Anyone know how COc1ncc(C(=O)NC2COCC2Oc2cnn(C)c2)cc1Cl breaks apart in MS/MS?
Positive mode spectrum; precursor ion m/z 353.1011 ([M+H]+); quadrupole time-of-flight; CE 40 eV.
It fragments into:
Intense (>30%): 170.0009 [C7H5ClNO2+]
Moderate (5-30%): 114.0109 [C5H5ClN+], 142.0061 [C6H5ClNO+]
Faint (<5%): 72.9840, 99.0560 [C4H7N2O+], 111.0558 [C5H7N2O+], 128.9749, 167.0823 [C8H11N2O2+], 239.0593 [C11H12ClN2O2+]
